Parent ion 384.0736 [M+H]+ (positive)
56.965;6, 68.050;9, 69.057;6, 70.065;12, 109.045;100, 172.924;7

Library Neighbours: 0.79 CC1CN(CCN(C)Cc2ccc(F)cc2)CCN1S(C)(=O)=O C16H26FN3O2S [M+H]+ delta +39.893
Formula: C17H18FNO4S2
Fragments: 109.045 C7H6F+, 70.065 C4H8N+, 69.057 C4H7N+, 68.050 C4H6N+
Rdbe: 9
Smiles: O=S(=O)(c1ccccc1)C1CCN(S(=O)(=O)Cc2cccc(F)c2)C1
Instrument: Orbitrap ID-X
Collision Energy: NCE 60%
